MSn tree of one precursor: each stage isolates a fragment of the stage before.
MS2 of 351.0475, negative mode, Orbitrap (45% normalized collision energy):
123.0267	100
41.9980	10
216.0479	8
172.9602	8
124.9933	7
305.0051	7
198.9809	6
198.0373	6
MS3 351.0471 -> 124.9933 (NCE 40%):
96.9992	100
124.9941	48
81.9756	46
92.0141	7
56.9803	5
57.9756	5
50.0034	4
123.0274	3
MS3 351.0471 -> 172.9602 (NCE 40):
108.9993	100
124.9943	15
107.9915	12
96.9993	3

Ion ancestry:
C15H15N2O4S2- -(C10H12NO3S)-> C5H3NOS-
C15H15N2O4S2- -(C10H12NO2)-> C5H3NO2S2-
ADDUCT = [M-H]-
FORMULA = C15H16N2O4S2
SMILES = CCOC(=O)NS(=O)(=O)c1cnccc1Sc1cccc(C)c1
